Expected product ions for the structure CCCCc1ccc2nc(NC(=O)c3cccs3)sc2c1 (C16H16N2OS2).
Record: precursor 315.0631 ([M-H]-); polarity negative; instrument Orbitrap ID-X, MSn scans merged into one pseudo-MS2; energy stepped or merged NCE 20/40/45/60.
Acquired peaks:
major (> 30 %) | 315.0631 [C16H15N2OS2-]; 82.9958 [C4H3S-]
moderate (5–30 %) | 204.0725 [C11H12N2S-]; 272.0083 [C13H8N2OS2-]; 161.0179 [C8H5N2S-]; 174.0257 [C9H6N2S-]
minor (≤ 5 %) | 57.9754; 272.0574; 56.9802; 134.0070 [C7H4NS-]; 202.9868; 246.0415
